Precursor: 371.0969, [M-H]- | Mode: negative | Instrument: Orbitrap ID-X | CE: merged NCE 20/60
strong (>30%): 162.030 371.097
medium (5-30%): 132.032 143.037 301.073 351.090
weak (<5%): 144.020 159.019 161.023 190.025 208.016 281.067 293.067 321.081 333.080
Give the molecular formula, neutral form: C15H15F3N4O4. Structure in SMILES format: O=C(c1n[nH]c2ccc([N+](=O)[O-])cc12)N1CCC(C(F)(F)F)C(CO)C1. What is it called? [1-(5-nitro-1H-indazole-3-carbonyl)-4-(trifluoromethyl)piperidin-3-yl]methanol.
